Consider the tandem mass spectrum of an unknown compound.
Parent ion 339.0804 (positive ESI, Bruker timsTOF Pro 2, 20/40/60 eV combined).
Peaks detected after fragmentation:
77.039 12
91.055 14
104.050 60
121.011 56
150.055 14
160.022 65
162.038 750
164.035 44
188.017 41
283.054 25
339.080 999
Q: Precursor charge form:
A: [M+H]+
Q: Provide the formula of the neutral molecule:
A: C18H14N2O3S
Q: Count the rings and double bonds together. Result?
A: 13
Q: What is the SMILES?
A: O=C(Nc1ccc2c(c1)OCCO2)c1cnc(-c2ccccc2)s1
Q: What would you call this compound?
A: N-(2,3-dihydro-1,4-benzodioxin-6-yl)-2-phenyl-1,3-thiazole-5-carboxamide
